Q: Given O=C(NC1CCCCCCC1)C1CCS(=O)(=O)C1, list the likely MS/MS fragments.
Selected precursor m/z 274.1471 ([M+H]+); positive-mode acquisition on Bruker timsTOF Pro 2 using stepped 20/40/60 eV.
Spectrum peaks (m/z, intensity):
# above 30% of base peak
147.0115; 164.0382; 274.1473
# 5-30%
69.0699; 85.0106; 111.1172; 129.0008
# below 5%
149.0082
